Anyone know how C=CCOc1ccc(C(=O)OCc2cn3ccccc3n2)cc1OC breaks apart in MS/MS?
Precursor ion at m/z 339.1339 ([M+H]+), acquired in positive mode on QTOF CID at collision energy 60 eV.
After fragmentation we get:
strong [30-100%]	131.0612,105.0453
medium [5-30%]	78.0346
weak [0-5%]	122.0367,121.0287
